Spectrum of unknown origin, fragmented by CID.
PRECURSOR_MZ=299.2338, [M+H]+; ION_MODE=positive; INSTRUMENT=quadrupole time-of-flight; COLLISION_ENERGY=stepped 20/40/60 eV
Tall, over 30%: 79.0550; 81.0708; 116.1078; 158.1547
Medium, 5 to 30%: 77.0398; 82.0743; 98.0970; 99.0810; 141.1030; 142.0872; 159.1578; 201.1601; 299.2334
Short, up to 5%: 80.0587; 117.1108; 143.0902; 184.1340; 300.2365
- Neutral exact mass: 298.2256
- Precursor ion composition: C16H31N2O3+
- Write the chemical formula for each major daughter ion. 158.1547 C9H20NO+; 116.1078 C6H14NO+; 81.0708 C6H9+
- What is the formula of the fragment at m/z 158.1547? C9H20NO+
- Single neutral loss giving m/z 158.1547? C7H11NO2
- Which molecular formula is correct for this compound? C16H30N2O3
- Degrees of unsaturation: 3
- Substructures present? alcohol, urea
- 2D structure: CC(C)OC1CCC(NC(=O)NC2(CCO)CCC2)CC1
- Name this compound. 3-[1-(2-hydroxyethyl)cyclobutyl]-1-[4-(propan-2-yloxy)cyclohexyl]urea
